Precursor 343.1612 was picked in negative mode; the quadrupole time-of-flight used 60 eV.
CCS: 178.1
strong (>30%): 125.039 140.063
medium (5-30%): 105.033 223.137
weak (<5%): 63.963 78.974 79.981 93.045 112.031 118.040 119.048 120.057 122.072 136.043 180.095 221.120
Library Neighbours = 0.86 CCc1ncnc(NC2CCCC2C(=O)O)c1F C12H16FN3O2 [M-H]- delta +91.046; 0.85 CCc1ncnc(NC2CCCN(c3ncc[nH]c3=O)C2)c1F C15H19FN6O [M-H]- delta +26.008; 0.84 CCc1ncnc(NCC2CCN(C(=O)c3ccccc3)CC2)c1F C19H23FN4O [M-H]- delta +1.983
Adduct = [M-H]-
Formula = C15H25FN4O2S
Smiles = N1(S(=O)(=O)CCCC)CCC(CNc2ncnc(CC)c2F)C1
